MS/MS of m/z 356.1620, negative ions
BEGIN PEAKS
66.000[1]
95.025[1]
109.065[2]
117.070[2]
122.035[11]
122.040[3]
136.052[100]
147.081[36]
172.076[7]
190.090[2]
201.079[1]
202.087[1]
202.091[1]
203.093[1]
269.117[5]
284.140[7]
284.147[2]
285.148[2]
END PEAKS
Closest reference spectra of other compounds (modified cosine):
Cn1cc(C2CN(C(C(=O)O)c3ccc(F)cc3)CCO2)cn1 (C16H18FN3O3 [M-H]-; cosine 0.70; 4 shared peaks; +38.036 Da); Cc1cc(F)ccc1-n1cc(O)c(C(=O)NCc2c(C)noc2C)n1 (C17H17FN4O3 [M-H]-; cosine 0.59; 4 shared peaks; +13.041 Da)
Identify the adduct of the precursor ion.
[M-H]-
Which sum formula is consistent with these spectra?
C19H23N3O4
From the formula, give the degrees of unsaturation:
10
Molecular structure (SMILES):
Cc1nn(CCC(=O)O)c(C)c1NC(=O)c1cccc(C2CCOC2)c1
MS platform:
Bruker timsTOF Pro 2
Which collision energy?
60 eV
CCS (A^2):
181.8
